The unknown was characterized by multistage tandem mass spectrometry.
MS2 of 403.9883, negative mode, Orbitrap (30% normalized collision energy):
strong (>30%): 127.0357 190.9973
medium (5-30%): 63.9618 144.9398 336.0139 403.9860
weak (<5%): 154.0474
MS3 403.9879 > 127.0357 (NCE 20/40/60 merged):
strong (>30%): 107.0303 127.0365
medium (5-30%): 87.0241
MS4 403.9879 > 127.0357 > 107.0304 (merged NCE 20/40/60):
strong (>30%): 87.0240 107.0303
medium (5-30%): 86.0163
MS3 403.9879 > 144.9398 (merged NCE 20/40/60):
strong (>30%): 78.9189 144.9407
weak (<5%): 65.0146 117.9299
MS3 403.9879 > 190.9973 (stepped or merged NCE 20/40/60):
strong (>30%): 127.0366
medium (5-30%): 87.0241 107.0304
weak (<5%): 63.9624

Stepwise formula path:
C14H13BrF2N3O2S- -(C7H8BrN3O2S)-> C7H5F2- -(FH)-> C7H4F-
C14H13BrF2N3O2S- -(C11H11F2NO2S)-> C3H2BrN2-
ADDUCT	[M-H]-
FORMULA	C14H14BrF2N3O2S
SMILES	c1nn(CC2CN(S(=O)(=O)Cc3cc(F)ccc3F)C2)cc1Br
